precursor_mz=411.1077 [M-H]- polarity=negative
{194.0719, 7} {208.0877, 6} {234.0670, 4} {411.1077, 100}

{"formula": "C21H15F3N4O2", "smiles": "O=C(Cn1c(-c2ccccn2)nc2ccccc21)Nc1ccc(OC(F)(F)F)cc1", "instrument": "Orbitrap ID-X", "collision_energy": "NCE 20"}
